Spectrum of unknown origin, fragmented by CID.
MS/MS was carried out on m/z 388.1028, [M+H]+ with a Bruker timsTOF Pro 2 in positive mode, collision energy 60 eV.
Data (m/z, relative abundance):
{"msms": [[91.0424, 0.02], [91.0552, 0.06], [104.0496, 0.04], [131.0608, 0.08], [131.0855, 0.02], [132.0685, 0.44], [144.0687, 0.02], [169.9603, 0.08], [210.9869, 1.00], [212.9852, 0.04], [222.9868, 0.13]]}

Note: [M+H]+ assumed; M = 388.1028 - 1.0073 = 387.0955 Da.
The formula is C19H22BrN3O (+2.3 ppm, RDBE 10).
Explained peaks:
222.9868 C9H8BrN2+, loss of C10H15NO
210.9869 C8H8BrN2+, loss of C11H15NO
132.0685 C8H8N2+, loss of C11H15BrNO
131.0608 C8H7N2+, loss of C11H16BrNO
91.0552 C7H7+, loss of C12H16BrN3O
Annotation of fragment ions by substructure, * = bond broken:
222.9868 *Cc1cnc2c(C)cc(Br)cn12
210.9869 *c1cnc2c(C)cc(Br)cn12
132.0685 *c1cc(C)c2ncc(*)n2c1
131.0608 *c1cc(C)c2ncc(*)n2c1
Candidate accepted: Cc1cc(Br)cn2c(CNCC(C)(CO)c3ccccc3)cnc12, C19H22BrN3O.
